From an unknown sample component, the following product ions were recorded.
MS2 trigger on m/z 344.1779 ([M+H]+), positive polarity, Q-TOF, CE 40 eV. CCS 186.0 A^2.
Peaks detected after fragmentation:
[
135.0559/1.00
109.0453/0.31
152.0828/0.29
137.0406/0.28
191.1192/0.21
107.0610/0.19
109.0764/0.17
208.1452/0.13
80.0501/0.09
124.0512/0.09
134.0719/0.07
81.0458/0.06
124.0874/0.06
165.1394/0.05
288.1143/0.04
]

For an [M+H]+ ion, the uncharged species has mass 344.1779 - 1.0073 = 343.1706 Da.
Elemental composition C19H22FN3O2 (+3.0 ppm, RDBE 10), picked from 43 formulas within 10 ppm.
Identify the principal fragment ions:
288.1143 C15H15FN3O2+, loss of butene (C4H8)
137.0406 C8H6FO+, loss of C11H17N3O
135.0559 C7H7N2O+, loss of C12H16FNO
124.0874 C6H10N3+, loss of C13H13FO2
109.0764 C6H9N2+, loss of C13H14FNO2
109.0453 C7H6F+, loss of C12H17N3O2; fluorobenzyl
Substructures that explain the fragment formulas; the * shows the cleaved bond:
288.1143 *n1ncc(C(=O)NC2COc3cccc(F)c32)c1C1CC1
137.0406 *C1COc2cccc(F)c21
135.0559 *C(=O)c1cnn(*)c1C1CC1
109.0764 *c1cnn(*)c1C1CC1
Everything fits CC(C)Cn1ncc(C(=O)NC2COc3cccc(F)c32)c1C1CC1, a C19H22FN3O2 molecule.
